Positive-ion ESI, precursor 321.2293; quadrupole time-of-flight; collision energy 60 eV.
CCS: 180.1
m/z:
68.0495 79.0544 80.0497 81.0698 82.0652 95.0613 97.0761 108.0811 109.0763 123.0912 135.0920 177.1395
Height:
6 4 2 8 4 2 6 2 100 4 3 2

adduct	[M+H]+
formula	C17H28N4O2
fragments	109.0763 C6H9N2+; 97.0761 C5H9N2+; 82.0652 C5H8N+; 81.0698 C6H9+; 68.0495 C4H6N+
smiles	C1CCCC(c2nn(C)cc2CN2CC(OC)CC2C(N)=O)C1
